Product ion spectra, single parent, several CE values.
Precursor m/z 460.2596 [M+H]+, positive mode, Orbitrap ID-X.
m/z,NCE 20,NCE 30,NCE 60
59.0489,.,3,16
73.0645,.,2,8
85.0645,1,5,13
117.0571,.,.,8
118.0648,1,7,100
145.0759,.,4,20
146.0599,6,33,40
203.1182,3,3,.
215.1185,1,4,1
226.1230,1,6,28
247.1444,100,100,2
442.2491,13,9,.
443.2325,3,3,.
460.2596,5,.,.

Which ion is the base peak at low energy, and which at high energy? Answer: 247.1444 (C14H19N2O2+) and 118.0648 (C8H8N+), respectively.
fragments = 442.2491 C28H32N3O2+; 247.1444 C14H19N2O2+; 226.1230 C15H16NO+; 146.0599 C9H8NO+; 145.0759 C9H9N2+; 118.0648 C8H8N+; 85.0645 C5H9O+; 59.0489 C3H7O+
formula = C28H33N3O3
smiles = COCc1ccc(-c2ccc(N(CC(N)C(C)OC)C(=O)C3CC3c3ccccn3)cc2)cc1
